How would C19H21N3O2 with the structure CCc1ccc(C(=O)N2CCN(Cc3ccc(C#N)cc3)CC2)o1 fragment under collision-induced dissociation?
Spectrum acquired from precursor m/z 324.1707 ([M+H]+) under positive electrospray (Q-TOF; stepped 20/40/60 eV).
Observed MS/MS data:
67.054 2 C5H7+
108.021 3
113.071 2 C5H9N2O+
116.050 7 C8H6N+
123.044 100 C7H7O2+
166.087 5 C9H12NO2+
192.103 2 C11H14NO2+
228.114 2 C13H14N3O+
281.129 8 C17H17N2O2+
324.171 29 C19H22N3O2+
